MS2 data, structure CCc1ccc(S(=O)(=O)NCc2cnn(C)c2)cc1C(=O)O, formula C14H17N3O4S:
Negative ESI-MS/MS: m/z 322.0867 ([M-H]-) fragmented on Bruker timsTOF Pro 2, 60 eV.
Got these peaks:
120.082 100
184.043 94 C8H10NO2S-
63.963 86 O2S-
78.974 45 HNO2S-
79.981 44 H2NO2S-
64.971 40 HO2S-
118.067 22
81.045 14 C4H5N2-
167.017 12 C8H7O2S-
169.020 11 C7H7NO2S-
110.072 8 C5H8N3-
156.011 7 C6H6NO2S-
156.022 6 C5H6N3OS-
138.014 6
77.967 5 NO2S-
104.063 4 C8H8-
106.042 3
104.051 3
119.051 3 C8H7O-
169.025 3
CCS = 169.1
